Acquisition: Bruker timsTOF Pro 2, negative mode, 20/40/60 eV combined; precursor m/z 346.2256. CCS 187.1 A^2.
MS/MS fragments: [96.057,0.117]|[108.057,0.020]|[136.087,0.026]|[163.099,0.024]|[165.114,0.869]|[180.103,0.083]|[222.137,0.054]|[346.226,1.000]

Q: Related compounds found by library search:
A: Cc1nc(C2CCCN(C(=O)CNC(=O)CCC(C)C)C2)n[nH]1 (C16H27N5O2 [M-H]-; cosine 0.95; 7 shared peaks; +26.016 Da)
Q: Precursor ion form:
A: [M-H]-
Q: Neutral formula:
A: C18H29N5O2
Q: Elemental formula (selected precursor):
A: C18H28N5O2-
Q: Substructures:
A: amide; piperidine
Q: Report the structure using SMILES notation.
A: Cc1nc(C2CCCN(C(=O)CNC(=O)CCC3CCCC3)C2)n[nH]1
